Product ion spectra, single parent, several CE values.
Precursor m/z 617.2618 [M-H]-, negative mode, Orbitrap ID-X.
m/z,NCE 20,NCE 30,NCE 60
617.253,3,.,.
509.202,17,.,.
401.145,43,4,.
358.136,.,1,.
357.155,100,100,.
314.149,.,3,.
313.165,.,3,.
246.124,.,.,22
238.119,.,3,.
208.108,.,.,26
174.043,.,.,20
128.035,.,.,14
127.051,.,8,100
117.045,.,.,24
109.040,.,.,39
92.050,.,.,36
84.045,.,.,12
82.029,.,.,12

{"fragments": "509.202 C26H29N4O7-; 401.145 C19H21N4O6-; 246.124 C13H16N3O2-; 174.043 C9H6N2O2-; 128.035 C5H6NO3-; 127.051 C5H7N2O2-; 117.045 C7H5N2-; 109.040 C5H5N2O-", "formula": "C33H38N4O8", "smiles": "O=C(CCC(NC(=O)OCc1ccccc1)C(=O)O)NCCCCC(NC(=O)OCc1ccccc1)C(=O)Nc1ccccc1"}
